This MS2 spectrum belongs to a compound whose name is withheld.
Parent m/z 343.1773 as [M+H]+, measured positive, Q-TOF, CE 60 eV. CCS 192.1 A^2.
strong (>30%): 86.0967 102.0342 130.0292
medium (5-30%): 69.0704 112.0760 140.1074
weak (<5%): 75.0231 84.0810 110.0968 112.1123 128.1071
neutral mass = 342.1692
precursor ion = C18H23N4O3+
formula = C18H22N4O3
smiles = N#Cc1ccc(C(=O)NCC(=O)NCCC(=O)N2CCCCC2)cc1
